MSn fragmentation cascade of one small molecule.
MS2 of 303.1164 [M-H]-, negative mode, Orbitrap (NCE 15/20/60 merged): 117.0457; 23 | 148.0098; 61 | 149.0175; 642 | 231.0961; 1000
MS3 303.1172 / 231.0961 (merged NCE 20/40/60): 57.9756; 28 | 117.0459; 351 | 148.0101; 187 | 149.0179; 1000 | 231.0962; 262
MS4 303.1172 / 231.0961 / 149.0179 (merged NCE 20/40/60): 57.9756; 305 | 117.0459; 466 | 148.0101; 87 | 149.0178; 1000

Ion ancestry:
C16H19N2O2S-, minus C3H4O2 gives C13H15N2S-, minus C6H10 gives C7H5N2S-
Formula	C16H20N2O2S
Smiles	O=C(O)CCSc1nc2ccccc2n1C1CCCCC1
